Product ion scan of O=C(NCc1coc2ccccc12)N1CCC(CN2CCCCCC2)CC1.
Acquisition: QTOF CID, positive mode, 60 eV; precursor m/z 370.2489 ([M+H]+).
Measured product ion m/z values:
**MAJOR** 98.097 [C6H12N+] / 131.050 [C9H7O+]
**MODERATE** 103.055 [C8H7+] / 112.112 [C7H14N+]
**MINOR** 69.070 [C5H9+] / 77.039 [C6H5+] / 96.081 [C6H10N+]
